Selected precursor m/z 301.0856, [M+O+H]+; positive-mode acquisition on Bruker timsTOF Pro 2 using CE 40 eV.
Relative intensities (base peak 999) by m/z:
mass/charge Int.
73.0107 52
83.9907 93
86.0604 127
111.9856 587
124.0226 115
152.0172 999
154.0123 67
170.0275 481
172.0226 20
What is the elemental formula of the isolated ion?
C12H17N2O5S+
State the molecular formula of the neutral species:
C12H16N2O4S
Ring/double-bond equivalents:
6
Compound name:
4-[2-(propan-2-yl)-1,3-thiazole-4-carbonyl]morpholine-3-carboxylic acid
SMILES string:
O1CCN(C(=O)c2csc(C(C)C)n2)C(C(=O)O)C1
